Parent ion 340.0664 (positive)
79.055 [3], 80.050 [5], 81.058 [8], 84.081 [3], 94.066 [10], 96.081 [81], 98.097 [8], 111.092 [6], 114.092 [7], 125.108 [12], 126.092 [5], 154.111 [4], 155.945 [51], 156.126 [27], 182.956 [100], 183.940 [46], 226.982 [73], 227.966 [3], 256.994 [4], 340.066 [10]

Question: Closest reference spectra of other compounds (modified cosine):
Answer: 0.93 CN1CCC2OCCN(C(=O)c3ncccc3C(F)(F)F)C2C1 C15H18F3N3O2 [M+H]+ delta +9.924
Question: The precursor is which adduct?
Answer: [M+H]+
Question: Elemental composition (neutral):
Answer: C14H18BrN3O2
Question: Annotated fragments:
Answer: 226.982 C8H8BrN2O+; 183.940 C6H3BrNO+; 182.956 C6H4BrN2+; 155.945 C5H3BrN+; 96.081 C6H10N+
Question: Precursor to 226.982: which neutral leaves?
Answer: C6H11NO
Question: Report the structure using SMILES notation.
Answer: CN1CCC2OCCN(C(=O)c3ncccc3Br)C2C1
Question: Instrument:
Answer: Bruker timsTOF Pro 2
Question: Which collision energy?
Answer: 40 eV
Question: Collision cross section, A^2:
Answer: 171.1
